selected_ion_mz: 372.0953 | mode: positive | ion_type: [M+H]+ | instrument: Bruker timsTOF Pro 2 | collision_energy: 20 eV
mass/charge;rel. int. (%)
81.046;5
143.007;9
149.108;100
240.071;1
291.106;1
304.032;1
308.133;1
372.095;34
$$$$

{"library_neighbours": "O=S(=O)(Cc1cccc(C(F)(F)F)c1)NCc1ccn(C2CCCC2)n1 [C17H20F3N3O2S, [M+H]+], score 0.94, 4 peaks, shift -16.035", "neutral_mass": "371.0871", "formula": "C16H19ClFN3O2S", "rdbe": "8", "smiles": "O=S(=O)(Cc1ccc(Cl)c(F)c1)NCc1ccn(C2CCCC2)n1"}
